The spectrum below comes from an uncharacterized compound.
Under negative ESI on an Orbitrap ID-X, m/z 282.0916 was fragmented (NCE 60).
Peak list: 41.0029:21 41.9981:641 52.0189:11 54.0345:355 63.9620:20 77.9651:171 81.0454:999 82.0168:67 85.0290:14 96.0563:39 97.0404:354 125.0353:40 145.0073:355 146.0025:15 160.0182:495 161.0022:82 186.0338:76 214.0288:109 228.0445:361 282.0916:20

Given [M-H]-, one obtains M = 282.0916 + 1.0073 = 283.0989 Da.
Q: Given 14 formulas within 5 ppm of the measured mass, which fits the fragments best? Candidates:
C12H17N3O3S -0.7 ppm, 100%
C10H11F2N7O -1.5 ppm, 83%
C7H18ClN7OS +2.4 ppm, 61%
C9H15F2N3O5 +3.2 ppm, 74%
C9H18FN3O4S -4.7 ppm, 89%
The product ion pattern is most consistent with C12H17N3O3S (mass error -0.7 ppm, RDBE 6).
The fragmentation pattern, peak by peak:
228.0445 C8H10N3O3S-, loss of C4H6
160.0182 C4H6N3O2S-, loss of C8H10O
145.0073 C4H5N2O2S-, loss of C8H11NO
81.0454 C4H5N2-, loss of C8H11NO3S
77.9651 NO2S-, loss of C12H16N2O
54.0345 C3H4N-, loss of C9H12N2O3S
41.9981 CNO-, loss of C11H16N2O2S; cyanate
Likely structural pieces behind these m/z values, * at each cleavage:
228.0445 *C(C)C(*)C(=O)NS(=O)(=O)c1ccnn1C
160.0182 *NS(=O)(=O)c1ccnn1C
145.0073 *S(=O)(=O)c1ccnn1C
81.0454 *c1ccnn1C
Record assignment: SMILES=CC1CC=CCC1C(=O)NS(=O)(=O)c1ccnn1C; formula=C12H17N3O3S
